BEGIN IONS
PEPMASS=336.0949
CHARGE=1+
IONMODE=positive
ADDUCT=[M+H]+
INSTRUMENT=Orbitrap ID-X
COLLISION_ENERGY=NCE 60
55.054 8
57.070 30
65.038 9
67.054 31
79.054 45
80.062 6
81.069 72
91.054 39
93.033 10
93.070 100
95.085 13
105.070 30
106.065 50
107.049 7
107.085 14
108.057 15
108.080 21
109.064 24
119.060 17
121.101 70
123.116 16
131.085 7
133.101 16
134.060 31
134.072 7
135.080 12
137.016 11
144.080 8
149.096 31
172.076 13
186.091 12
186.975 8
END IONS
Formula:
C17H22BrNO
Top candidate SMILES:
C(=O)(Nc1cccc(C)c1)C12CCC(C)(C1Br)C2(C)C
What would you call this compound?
6-bromo-4,5,5-trimethyl-N-(3-methylphenyl)bicyclo[2.1.1]hexane-1-carboxamide
